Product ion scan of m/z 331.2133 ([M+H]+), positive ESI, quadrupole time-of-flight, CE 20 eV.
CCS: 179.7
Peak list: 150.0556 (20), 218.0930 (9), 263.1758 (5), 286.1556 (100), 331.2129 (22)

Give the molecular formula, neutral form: C18H26N4O2
Proposed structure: CN(C)CCN(C(=O)c1ccc(Cn2cccn2)o1)C1CCCC1
